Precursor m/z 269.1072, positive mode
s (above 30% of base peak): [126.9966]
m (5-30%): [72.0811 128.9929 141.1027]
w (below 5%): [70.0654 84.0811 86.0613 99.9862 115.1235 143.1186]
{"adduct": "[M+H]+", "neutral_mass": "268.0994", "candidate_formulas": "C9H10F2N8 (+1.0 ppm), C11H16N4O2S (+2.0 ppm), C9H21N2O3PS (-4.2 ppm), C6H17ClN8S (+5.2 ppm); 21 CHNOPSFCl formulas within 10 ppm", "formula": "C11H16N4O2S", "precursor_ion": "C11H17N4O2S+", "smiles": "CCN1CCCN(C(=O)Nc2nccs2)CC1=O", "instrument": "Bruker timsTOF Pro 2", "collision_energy": "40 eV", "ccs": "154.9"}
